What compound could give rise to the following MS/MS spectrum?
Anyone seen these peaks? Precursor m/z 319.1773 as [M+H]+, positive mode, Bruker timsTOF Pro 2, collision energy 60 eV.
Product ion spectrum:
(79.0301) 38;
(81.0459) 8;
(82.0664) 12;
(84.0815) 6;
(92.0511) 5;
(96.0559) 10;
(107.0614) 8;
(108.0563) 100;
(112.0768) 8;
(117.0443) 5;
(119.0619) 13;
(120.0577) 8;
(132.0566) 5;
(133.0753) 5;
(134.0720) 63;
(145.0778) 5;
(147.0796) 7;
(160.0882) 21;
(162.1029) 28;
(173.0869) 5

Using [M+H]+, the arithmetic 319.1773 - 1.0073 gives 318.1700 Da for M.
Within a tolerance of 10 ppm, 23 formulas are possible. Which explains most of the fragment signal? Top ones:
C9H22N10OS +0.5 ppm, 89%
C16H22N4O3 +2.6 ppm, 100%
C14H19FN8 -5.2 ppm, 96%
C10H23N8O2P +5.9 ppm, 90%
C9H19FN10O2 +7.5 ppm, 90%
The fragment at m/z 173.0869 argues against C14H19FN8, since only C16H22N4O3 gives a fit, namely C11H11NO+.
Selected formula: C16H22N4O3 (error +2.6 ppm, RDBE 8).
Which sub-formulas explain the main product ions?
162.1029 C9H12N3+, loss of C7H11NO3
160.0882 C9H10N3+, loss of C7H13NO3
134.0720 C7H8N3+, loss of C9H15NO3
108.0563 C5H6N3+, loss of C11H17NO3
79.0301 C4H3N2+, loss of C12H20N2O3
Fragment-to-structure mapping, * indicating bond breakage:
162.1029 *C1CCN(c2cnccn2)CC1
160.0882 *C1CCN(c2cnccn2)CC1
79.0301 *c1cnccn1
These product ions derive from CC1(C(=O)O)CCN(C(=O)C2CCN(c3cnccn3)CC2)C1, molecular formula C16H22N4O3.
Closely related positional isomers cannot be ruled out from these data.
